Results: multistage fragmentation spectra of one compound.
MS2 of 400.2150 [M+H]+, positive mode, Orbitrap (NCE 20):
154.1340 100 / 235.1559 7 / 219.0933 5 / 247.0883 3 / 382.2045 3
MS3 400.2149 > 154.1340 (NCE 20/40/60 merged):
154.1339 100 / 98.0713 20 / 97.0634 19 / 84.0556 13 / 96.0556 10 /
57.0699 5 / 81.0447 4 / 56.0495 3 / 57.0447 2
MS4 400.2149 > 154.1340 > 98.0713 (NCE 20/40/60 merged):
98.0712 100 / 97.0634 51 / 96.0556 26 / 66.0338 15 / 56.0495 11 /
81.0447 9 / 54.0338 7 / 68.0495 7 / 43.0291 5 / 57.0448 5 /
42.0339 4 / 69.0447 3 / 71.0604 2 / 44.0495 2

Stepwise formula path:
C21H27FN5O2+ -(C13H11FN2O2)-> C8H16N3+ -(C4H8)-> C4H8N3+
Q: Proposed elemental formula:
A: C21H26FN5O2
Q: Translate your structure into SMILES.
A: CC(=O)NC(Cc1c[nH]c2cc(F)ccc12)C(=O)Nc1cc(CC(C)(C)C)[nH]n1
